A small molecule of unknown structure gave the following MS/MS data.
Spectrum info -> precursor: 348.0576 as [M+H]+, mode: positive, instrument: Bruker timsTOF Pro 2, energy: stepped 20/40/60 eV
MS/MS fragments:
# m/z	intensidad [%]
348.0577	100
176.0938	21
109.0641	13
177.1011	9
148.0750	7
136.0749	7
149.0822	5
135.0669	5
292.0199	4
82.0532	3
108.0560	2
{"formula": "C13H14BrN7", "smiles": "Cc1cc(N(C)Cc2ncc(Br)cn2)n2nc(C)nc2n1"}
